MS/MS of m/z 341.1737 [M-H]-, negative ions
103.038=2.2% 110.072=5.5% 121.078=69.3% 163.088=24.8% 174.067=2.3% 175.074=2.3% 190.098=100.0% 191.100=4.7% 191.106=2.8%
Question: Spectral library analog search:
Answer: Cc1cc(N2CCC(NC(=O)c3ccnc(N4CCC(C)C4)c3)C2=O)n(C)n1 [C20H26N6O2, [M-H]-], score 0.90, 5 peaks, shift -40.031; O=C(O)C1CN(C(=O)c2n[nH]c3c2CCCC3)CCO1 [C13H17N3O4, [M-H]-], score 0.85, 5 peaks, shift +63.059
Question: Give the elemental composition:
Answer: C17H22N6O2
Question: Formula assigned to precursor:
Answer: C17H21N6O2-
Question: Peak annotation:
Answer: 190.098 C10H12N3O-, 163.088 C9H11N2O-, 121.078 C7H9N2-
Question: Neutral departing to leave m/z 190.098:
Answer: C7H9N3O
Question: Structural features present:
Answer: amide; lactam; pyridine; pyrazole
Question: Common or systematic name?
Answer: N-[1-(1,3-dimethyl-1H-pyrazol-5-yl)-2-oxopyrrolidin-3-yl]-2-(dimethylamino)pyridine-4-carboxamide
Question: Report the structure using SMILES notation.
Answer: Cc1cc(N2CCC(NC(=O)c3ccnc(N(C)C)c3)C2=O)n(C)n1
Question: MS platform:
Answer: Bruker timsTOF Pro 2
Question: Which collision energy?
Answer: 40 eV
Question: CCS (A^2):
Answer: 191.5
